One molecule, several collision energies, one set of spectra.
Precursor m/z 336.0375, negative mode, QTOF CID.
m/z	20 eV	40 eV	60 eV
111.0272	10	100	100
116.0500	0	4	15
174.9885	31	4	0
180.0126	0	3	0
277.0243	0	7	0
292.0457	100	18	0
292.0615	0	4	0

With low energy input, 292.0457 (C14H14NO2S2-) is the prominent product ion; with high energy input, 111.0272 (C6H7S-) is.
Precursor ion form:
[M-H]-
Molecular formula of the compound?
C15H15NO4S2
Annotation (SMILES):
CCc1ccc(S(=O)(=O)N2CC(C(=O)O)c3ccccc32)s1
